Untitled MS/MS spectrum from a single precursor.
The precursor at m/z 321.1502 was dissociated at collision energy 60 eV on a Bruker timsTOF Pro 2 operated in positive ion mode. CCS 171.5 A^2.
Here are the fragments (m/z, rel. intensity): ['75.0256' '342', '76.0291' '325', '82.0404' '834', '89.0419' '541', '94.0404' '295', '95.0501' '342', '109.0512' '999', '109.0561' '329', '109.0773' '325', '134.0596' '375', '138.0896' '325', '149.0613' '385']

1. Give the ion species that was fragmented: [M+H]+
2. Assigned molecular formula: C14H20N6OS
3. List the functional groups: amide; aniline nitrogen; thioether; piperazine
4. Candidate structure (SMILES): CSC(C)CC(=O)N1CCN(c2cncc3ncnn23)CC1
5. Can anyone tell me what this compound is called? 3-(methylsulfanyl)-1-(4-{[1,2,4]triazolo[1,5-a]pyrazin-5-yl}piperazin-1-yl)butan-1-one
